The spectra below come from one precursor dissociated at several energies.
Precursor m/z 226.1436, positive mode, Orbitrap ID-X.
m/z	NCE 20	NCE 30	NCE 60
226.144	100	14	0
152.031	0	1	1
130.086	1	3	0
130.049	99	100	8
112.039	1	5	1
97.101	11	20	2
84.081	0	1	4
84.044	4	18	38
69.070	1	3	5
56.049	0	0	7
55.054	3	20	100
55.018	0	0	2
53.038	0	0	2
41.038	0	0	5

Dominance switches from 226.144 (C12H20NO3+) to 55.054 (C4H7+) across the collision energy range.
1. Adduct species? [M+H]+
2. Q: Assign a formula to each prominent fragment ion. 130.049 C5H8NO3+; 97.101 C7H13+; 84.044 C4H6NO+; 55.054 C4H7+
3. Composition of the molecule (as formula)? C12H19NO3
4. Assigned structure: CC1CCC(N2CC(C(=O)O)CC2=O)CC1
